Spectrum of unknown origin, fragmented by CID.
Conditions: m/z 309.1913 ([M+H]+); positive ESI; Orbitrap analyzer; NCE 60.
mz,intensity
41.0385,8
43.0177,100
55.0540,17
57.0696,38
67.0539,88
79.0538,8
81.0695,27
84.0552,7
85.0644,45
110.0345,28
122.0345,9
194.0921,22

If [M+H]+ is correct, the neutral compound is 309.1913 - 1.0073 = 308.1840 Da.
7 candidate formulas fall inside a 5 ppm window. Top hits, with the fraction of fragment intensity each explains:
C10H25ClN8O +0.1 ppm, 89%
C9H25N8O2P +0.7 ppm, 85%
C13H26F2N4S -1.9 ppm, 54%
C15H24N4O3 -2.7 ppm, 100%
Since C15H24N4O3 explains more fragment intensity than any rival, it was chosen (-2.7 ppm, RDBE 6).
Diagnostic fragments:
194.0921 C9H12N3O2+, loss of C6H13NO
110.0345 C4H4N3O+, loss of C11H21NO2
85.0644 C5H9O+, loss of C10H16N4O2
81.0695 C6H9+, loss of C9H16N4O3
67.0539 C5H7+, loss of C10H18N4O3
57.0696 C4H9+, loss of C11H16N4O3; butyl cation
43.0177 C2H3O+, loss of C13H22N4O2
Record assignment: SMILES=O=C(Nc1cnn(CC2CCCO2)c1)NC1CCC(O)CC1; formula=C15H24N4O3
Other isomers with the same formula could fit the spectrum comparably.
